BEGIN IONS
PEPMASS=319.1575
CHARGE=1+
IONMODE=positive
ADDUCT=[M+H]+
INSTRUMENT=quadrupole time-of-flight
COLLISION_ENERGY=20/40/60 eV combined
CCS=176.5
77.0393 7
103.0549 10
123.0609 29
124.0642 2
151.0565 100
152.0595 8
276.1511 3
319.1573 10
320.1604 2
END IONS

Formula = C16H19FN4O2
Precursor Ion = C16H20FN4O2+
Rdbe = 9
Smiles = Cc1cc(C(=O)N2CCC(c3nnc(N)o3)CC2)cc(C)c1F
